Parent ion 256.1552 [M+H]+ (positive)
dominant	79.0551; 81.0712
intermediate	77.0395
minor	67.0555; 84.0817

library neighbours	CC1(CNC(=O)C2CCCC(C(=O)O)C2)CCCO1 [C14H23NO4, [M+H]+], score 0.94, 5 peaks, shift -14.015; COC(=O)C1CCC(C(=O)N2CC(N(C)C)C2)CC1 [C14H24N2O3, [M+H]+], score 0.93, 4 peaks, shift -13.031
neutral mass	255.1471
formula	C13H21NO4
rdbe	4
smiles	O=C(O)C1CCCC(C(=O)NCC2(CO)CC2)C1
name	3-({[1-(hydroxymethyl)cyclopropyl]methyl}carbamoyl)cyclohexane-1-carboxylic acid
instrument	Bruker timsTOF Pro 2
collision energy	60 eV
